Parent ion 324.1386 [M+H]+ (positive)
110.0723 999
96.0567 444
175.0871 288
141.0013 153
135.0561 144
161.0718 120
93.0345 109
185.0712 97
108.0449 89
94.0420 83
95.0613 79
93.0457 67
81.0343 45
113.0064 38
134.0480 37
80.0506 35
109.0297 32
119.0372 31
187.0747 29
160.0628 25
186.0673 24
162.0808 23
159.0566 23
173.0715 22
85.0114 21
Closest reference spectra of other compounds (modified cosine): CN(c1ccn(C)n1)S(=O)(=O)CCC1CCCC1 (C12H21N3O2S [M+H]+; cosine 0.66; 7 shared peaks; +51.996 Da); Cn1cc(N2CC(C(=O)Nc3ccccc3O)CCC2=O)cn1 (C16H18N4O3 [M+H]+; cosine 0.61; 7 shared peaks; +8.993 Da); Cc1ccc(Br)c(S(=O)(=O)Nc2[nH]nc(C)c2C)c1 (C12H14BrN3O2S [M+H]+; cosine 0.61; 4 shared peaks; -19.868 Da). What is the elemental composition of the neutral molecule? C15H21N3O3S. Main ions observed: 141.0013 C6H5O2S+, 113.0064 C5H5OS+, 110.0723 C5H8N3+, 96.0567 C4H6N3+, 95.0613 C5H7N2+, 93.0457 C5H5N2+, 93.0345 C6H5O+, 80.0506 C5H6N+. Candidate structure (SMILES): Cc1n[nH]c(NS(=O)(=O)c2ccc(OCC(C)C)cc2)c1C. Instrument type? Bruker timsTOF Pro 2. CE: 60 eV. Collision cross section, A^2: 185.8.
